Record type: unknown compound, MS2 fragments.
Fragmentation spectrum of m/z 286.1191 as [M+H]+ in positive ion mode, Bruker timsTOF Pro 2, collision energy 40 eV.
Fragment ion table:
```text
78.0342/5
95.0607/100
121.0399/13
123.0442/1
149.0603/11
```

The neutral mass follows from [M+H]+ as 286.1191 - 1.0073 = 285.1118 Da.
Of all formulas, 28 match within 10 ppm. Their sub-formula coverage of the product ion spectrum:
C8H15N9OS -0.7 ppm, 100%
C15H15N3O3 +1.7 ppm, 100%
C12H16FN3O4 -2.3 ppm, 100%
Fragment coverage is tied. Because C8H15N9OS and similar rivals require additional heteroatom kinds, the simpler C15H15N3O3 is chosen (+1.7 ppm; RDBE 10).
Subformula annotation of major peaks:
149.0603 C9H9O2+, loss of C6H7N3O
121.0399 C6H5N2O+, loss of C9H11NO2
95.0607 C5H7N2+, loss of C10H9NO3
78.0342 C5H4N+, loss of C10H12N2O3
We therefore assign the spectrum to O=C(NCc1ccc2c(c1)OCCO2)Nc1ccncc1, a compound of formula C15H15N3O3.
